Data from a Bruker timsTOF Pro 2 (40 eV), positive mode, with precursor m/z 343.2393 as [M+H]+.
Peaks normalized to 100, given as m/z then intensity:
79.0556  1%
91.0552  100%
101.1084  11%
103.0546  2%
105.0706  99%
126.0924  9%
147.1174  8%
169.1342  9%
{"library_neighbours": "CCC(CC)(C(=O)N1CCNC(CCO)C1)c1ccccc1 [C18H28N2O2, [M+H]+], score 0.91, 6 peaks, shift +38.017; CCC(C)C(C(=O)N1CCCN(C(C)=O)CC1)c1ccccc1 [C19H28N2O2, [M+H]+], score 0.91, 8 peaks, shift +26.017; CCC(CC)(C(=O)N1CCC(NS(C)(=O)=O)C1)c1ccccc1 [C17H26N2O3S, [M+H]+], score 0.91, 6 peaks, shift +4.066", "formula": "C21H30N2O2", "rdbe": "8", "groups": "amide, benzene ring", "smiles": "CCC(CC)(C(=O)N1CCCN(C(=O)C2CC2)CC1)c1ccccc1"}
